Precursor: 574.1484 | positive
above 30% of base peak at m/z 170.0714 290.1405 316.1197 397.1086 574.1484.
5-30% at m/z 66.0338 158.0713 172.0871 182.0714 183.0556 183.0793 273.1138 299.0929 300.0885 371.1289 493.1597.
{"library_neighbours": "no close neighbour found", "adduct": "[M+H]+", "candidate_formulas": "C33H26F3NOS2 (+0.6 ppm), C25H22F3N7O4S (+0.9 ppm), C15H30ClF2N7O10S (-3.5 ppm); 341 CHNOPSFCl formulas within 5 ppm", "formula": "C25H22F3N7O4S", "fragments": "493.1597 C25H20F3N6O2+, 299.0929 C18H11N4O+, 182.0714 C11H8N3+, 172.0871 C10H10N3+, 170.0714 C10H8N3+", "class": "Organonitrogen compounds / Amines", "smiles": "CN(c1ccc(NC(=O)Nc2ccc(OC(F)(F)F)cc2)cc1)c1ccnc(Nc2cccc(S(N)(=O)=O)c2)n1", "instrument": "Orbitrap ID-X, MSn scans merged into one pseudo-MS2", "collision_energy": "merged NCE 20/40/45/60"}
